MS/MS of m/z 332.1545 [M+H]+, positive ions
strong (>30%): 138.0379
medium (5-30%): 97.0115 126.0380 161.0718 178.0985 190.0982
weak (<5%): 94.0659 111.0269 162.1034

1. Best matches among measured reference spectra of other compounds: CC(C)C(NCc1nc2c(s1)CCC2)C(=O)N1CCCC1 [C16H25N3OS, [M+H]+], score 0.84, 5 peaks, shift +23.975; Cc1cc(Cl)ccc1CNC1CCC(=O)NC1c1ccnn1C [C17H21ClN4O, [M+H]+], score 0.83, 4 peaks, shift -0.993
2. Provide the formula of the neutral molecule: C16H21N5OS
3. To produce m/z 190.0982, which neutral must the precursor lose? C6H10N2S
4. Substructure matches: amide; secondary amine; pyrazole; thiazole
5. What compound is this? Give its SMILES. NC(=O)c1cnn2c1CC(CNCc1nc3c(s1)CCC3)CC2
6. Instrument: Bruker timsTOF Pro 2
7. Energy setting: 40 eV
8. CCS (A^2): 177.5
